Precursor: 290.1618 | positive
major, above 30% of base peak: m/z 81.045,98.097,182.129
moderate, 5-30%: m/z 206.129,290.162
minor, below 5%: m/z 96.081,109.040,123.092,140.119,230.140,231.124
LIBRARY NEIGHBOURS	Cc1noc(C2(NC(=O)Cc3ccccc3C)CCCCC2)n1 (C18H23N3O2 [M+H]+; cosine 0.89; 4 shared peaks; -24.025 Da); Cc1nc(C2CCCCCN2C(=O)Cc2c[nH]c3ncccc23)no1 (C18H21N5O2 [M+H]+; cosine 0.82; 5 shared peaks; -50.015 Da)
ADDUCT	[M+H]+
FORMULA	C14H19N5O2
FRAGMENTS	206.129 C11H16N3O+, 182.129 C9H16N3O+, 98.097 C6H12N+, 81.045 C4H5N2+
GROUPS	amide; pyrazole
SMILES	C1CCCC(c2noc(C)n2)N(C(=O)Cc2ccn[nH]2)C1
NAME	1-[2-(5-methyl-1,2,4-oxadiazol-3-yl)azepan-1-yl]-2-(1H-pyrazol-5-yl)ethan-1-one
INSTRUMENT	Bruker timsTOF Pro 2
COLLISION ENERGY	stepped 20/40/60 eV
CCS	167.3
